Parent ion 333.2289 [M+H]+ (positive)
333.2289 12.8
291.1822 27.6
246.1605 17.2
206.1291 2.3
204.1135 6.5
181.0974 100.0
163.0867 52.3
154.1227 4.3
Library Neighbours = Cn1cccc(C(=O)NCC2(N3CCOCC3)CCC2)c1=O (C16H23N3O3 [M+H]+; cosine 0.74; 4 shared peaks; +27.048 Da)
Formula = C18H28N4O2
Fragments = 291.1822 C15H23N4O2+; 181.0974 C9H13N2O2+; 163.0867 C9H11N2O+
Smiles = CC1CN(C(=O)c2nn(C)c3c2CCCC3)CC1N1CCOCC1
Instrument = Orbitrap ID-X
Collision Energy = NCE 30
